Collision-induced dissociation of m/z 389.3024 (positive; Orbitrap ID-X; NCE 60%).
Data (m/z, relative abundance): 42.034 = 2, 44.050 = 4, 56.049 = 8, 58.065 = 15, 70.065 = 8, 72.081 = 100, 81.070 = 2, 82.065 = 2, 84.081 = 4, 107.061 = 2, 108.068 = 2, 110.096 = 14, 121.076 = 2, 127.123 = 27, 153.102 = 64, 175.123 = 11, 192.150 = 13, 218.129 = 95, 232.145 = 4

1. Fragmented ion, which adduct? [M+H]+
2. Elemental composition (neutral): C21H36N6O
3. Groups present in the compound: tertiary amine, aniline nitrogen, urea, pyridine, piperidine
4. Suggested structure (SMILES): CN(C)CCN1CCC(NC(=O)NCC2CCN(c3ccncc3)CC2)CC1
